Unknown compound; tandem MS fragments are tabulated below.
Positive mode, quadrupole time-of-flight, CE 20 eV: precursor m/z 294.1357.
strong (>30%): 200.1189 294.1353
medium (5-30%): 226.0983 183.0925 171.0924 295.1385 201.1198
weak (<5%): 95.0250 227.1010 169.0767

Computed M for [M+H]+: 294.1357 - 1.0073 = 293.1284
Searched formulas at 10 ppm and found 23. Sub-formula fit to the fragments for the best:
C13H16FN5O2 -1.3 ppm, 72%
C8H17ClFN9 +1.6 ppm, 86%
C16H15N5O +2.6 ppm, 84%
C14H20N3O2P -3.0 ppm, 73%
Equal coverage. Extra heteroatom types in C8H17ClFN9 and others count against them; C16H15N5O stands (+2.6 ppm, RDBE 12).
Fragment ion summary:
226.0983 C13H12N3O+, loss of C3H4N2
200.1189 C12H14N3+, loss of C4H2N2O
183.0925 C12H11N2+, loss of C4H5N3O
171.0924 C11H11N2+, loss of C5H5N3O
So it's O=C(c1cn[nH]c1)N1CCC(c2ccc3cccnc3n2)C1, which fits C16H15N5O.
